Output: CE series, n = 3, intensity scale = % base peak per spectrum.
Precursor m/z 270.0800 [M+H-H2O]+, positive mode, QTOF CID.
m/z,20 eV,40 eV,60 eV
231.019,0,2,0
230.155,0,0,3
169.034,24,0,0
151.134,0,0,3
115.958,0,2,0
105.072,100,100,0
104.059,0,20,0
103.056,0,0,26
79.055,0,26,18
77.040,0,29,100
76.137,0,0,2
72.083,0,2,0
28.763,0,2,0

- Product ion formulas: 169.034 C8H9O2S+; 79.055 C6H7+; 77.040 C6H5+
- Formula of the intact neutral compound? C12H17NO5S
- Structure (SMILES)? S(=O)(=O)(NC(CCO)C(=O)O)c1ccccc1CC
